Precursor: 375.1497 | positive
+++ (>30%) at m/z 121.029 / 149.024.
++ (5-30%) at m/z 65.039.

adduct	[M+H]+
formula	C18H22N4O3S
fragments	149.024 C8H5O3+; 121.029 C7H5O2+; 65.039 C5H5+
smiles	CC(C)Cc1nsc(N2CCN(C(=O)c3ccc4c(c3)OCO4)CC2)n1
instrument	Bruker timsTOF Pro 2
collision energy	60 eV
ccs	190.7
